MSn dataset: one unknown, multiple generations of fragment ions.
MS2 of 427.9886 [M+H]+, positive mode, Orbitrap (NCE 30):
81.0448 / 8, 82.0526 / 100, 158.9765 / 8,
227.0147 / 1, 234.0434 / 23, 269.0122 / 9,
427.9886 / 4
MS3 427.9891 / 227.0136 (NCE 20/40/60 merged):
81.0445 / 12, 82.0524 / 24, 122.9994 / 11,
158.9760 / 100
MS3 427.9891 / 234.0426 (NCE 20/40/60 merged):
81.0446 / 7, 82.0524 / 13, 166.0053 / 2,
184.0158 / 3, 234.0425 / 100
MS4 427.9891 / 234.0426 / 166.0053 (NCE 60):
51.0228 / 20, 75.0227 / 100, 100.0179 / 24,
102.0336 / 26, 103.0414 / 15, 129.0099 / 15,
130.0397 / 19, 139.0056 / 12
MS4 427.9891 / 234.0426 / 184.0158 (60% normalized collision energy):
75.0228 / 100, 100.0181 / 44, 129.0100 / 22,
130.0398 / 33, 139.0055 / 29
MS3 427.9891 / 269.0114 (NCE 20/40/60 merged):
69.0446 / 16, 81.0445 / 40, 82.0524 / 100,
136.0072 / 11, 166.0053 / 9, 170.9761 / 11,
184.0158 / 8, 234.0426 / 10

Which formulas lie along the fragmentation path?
C18H14Cl4N3O+, minus C7H5Cl3 gives C11H9ClN3O+, minus C3H4N2 gives C8H5ClNO+
C18H14Cl4N3O+, minus C7H5Cl2 gives C11H9Cl2N3O+
formula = C18H13Cl4N3O
smiles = c1cc(Cl)cc(Cl)c1C(Cn1ccnc1)=NOCc1ccc(Cl)cc1Cl
name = oxiconazole
